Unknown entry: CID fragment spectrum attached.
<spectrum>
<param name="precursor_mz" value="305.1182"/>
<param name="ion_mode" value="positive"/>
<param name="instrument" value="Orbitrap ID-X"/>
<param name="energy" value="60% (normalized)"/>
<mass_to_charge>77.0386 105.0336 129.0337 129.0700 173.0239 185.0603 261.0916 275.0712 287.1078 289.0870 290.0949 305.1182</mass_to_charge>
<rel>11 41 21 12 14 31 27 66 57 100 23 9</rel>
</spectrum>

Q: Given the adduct [M+H]+, what is the neutral mass? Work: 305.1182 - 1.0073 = 304.1109 Da.
Of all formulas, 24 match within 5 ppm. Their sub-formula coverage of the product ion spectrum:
C17H17FO4 -0.5 ppm, 93%
C13H16N6OS +1.0 ppm, 100%
C20H16O3 +3.2 ppm, 100%
Parsimony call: C20H16O3 (+3.2 ppm, RDBE 13) beats C13H16N6OS, which covers the fragments equally but needs more heteroatom kinds.
Annotated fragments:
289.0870 C19H13O3+, loss of CH4
287.1078 C20H15O2+, loss of water (H2O)
275.0712 C18H11O3+, loss of C2H6
261.0916 C18H13O2+, loss of C2H4O
185.0603 C12H9O2+, loss of C8H8O
Fragmentation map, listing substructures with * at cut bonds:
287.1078 *c1ccc2c(=O)cc(-c3ccccc3)oc2c1C=CC(*)(C)C
275.0712 *C1(*)C=Cc2c(ccc3c(=O)cc(-c4ccccc4)oc23)O1
Metabolite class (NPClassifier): Shikimates and Phenylpropanoids; Flavonoids; Flavones
Structure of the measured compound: 8,8-Dimethyl-2-phenyl-4H,8H-benzo(1,2-b:3,4-b')dipyran-4-one, C20H16O3, CC1(C)C=Cc2c(ccc3c(=O)cc(-c4ccccc4)oc23)O1.
